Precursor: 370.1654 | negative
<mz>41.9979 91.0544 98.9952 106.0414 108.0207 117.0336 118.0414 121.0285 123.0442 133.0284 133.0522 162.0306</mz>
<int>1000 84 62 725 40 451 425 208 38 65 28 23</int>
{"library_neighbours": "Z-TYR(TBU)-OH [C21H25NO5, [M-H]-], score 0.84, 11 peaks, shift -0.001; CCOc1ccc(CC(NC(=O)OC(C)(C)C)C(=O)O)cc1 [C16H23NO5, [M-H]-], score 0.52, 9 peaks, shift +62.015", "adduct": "[M-H]-", "formula": "C21H25NO5", "diagnostic_ions": "41.9979 = cyanate", "class": "Carboxylic acids and derivatives / Amino acids, peptides, and analogues", "groups": "carboxylic acid; carbamate; benzene ring", "smiles": "CC(C)(C)OC(=O)NC(Cc1ccc(OCc2ccccc2)cc1)C(=O)O", "name": "Boc-Tyr(Bzl)-OH", "instrument": "Orbitrap ID-X", "collision_energy": "NCE 60"}
